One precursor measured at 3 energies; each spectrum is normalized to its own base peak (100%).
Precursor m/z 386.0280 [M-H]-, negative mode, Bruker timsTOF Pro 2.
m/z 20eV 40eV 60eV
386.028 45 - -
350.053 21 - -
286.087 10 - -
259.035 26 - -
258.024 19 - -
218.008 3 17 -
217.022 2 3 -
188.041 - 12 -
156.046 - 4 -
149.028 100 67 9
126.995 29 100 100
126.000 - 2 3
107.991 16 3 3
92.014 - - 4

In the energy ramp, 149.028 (C5H9O3S-) starts as the base peak and 126.995 (C6H4ClO-) ends as it.
1. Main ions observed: 350.053 C16H16NO4S2-, 149.028 C5H9O3S-, 126.995 C6H4ClO-, 107.991 C5H2NS-
2. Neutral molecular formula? C16H18ClNO4S2
3. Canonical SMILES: C(Oc1ccc(Cl)cc1)c1nc(CS(=O)(=O)CC2CCOC2)cs1
